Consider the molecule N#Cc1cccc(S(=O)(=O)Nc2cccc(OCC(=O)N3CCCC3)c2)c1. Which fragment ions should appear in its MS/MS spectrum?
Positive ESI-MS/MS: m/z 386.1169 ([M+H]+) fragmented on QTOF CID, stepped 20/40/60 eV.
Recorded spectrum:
386.118	100
84.081	24
113.084	15
112.077	12
85.052	10
72.081	8
121.053	7
70.065	7
93.058	6
220.121	5
149.048	4
98.060	3
83.073	3
111.068	2
102.035	2
Collision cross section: 183.6
